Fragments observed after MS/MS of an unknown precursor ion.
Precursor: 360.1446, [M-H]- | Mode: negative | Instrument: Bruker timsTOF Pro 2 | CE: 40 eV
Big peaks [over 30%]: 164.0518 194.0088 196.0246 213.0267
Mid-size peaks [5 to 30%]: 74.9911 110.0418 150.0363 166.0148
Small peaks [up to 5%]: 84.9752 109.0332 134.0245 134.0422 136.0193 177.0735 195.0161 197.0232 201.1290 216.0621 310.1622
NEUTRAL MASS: 361.1512
PRECURSOR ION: C20H23FNO2S-
FRAGMENTS: 213.0267 C9H8FNO2S-, 196.0246 C9H7FNOS-, 194.0088 C9H5FNOS-, 166.0148 C8H5FNS-, 164.0518 C9H7FNO-
FORMULA: C20H24FNO2S
RDBE: 9
GROUPS: amide, benzene ring, aryl fluoride
SMILES: CC(C)(C)c1ccc(CS(=O)CCC(=O)Nc2ccc(F)cc2)cc1
